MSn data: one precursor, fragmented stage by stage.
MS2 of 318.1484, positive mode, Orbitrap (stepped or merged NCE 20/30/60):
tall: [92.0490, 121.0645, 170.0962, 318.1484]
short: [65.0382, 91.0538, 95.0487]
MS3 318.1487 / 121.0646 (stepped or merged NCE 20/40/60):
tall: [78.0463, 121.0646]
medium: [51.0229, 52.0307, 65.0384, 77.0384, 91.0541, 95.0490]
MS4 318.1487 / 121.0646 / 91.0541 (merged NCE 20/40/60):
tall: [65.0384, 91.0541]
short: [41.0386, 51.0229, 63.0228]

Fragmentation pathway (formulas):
C21H20NO2+, minus C13H11NO gives C8H9O+, minus CH2O gives C7H7+
ADDUCT: [M+H]+
FORMULA: C21H19NO2
SMILES: COc1ccc(CC(=O)N(c2ccccc2)c2ccccc2)cc1
